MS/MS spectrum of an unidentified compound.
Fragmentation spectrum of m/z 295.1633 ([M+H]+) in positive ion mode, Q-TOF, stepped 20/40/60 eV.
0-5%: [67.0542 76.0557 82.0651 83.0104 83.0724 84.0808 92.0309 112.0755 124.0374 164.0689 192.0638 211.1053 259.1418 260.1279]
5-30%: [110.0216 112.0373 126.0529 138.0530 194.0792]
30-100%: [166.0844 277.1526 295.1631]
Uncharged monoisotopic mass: 294.1555
What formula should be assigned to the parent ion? C13H22F3N2O2+
Q: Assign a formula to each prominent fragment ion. 277.1526 C13H20F3N2O+; 166.0844 C7H11F3N+; 138.0530 C5H7F3N+; 126.0529 C4H7F3N+; 110.0216 C3H3F3N+
What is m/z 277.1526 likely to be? C13H20F3N2O+
Losses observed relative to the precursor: H2O (water) to 277.1526
Are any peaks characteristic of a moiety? 84.0808 = tetrahydropyridinium (piperidine type)
What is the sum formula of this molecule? C13H21F3N2O2
How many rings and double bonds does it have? 3
Predicted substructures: amide; alcohol; tertiary amine; piperidine; trifluoromethyl
Structure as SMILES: C1(C(=O)NC2CC(C)(O)C2)CCCN(CC(F)(F)F)C1
